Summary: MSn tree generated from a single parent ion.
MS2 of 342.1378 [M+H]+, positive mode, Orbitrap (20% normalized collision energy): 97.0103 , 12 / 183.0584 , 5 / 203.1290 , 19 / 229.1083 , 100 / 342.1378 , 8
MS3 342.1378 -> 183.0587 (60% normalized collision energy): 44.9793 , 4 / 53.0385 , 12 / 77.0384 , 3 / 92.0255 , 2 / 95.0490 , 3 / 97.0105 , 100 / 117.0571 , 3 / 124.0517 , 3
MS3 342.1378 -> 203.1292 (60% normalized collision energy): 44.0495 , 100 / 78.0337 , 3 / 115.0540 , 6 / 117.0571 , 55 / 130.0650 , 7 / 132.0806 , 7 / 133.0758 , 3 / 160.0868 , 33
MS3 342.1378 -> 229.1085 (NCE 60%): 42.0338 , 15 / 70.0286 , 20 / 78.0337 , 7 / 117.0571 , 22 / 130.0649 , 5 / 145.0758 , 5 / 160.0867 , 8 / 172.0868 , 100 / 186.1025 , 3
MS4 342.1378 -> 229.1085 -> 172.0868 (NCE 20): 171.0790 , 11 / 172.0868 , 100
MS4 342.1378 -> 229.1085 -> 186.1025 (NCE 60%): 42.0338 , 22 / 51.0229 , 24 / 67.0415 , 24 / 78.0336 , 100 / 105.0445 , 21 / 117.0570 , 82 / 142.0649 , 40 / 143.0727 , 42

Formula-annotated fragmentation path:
C17H20N5OS+ -(C9H9N3)-> C8H11N2OS+
C17H20N5OS+ -(C6H5NOS)-> C11H15N4+
C17H20N5OS+ -(C5H7NS)-> C12H13N4O+ -(C2H3NO)-> C10H10N3+
C17H20N5OS+ -(C5H7NS)-> C12H13N4O+ -(CHNO)-> C11H12N3+
formula	C17H19N5OS
smiles	Cc1cc(-c2cccnc2)nn1CCNC(=O)NCc1cccs1
